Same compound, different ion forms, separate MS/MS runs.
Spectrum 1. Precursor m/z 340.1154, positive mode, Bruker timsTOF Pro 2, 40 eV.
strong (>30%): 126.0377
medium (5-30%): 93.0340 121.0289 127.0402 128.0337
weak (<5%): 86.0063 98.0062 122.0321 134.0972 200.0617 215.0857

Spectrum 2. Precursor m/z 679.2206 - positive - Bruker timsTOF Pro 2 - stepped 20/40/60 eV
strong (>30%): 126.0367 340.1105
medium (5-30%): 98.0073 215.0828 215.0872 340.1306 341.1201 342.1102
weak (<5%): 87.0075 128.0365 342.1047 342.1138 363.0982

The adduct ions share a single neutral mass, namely 339.1081 from 340.1154 as [M+H]+, 339.1067 from 679.2206 as [2M+H]+.
{"formula": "C15H21N3O2S2", "fragments": "from the [M+H]+ precursor, 126.0377 C6H8NS+; 86.0063 C3H4NS+", "smiles": "c1(C)ccc(S(=O)(=O)NC(C)(C)c2nccs2)cc1N(C)C", "name": "3-(dimethylamino)-4-methyl-N-[2-(1,3-thiazol-2-yl)propan-2-yl]benzene-1-sulfonamide"}
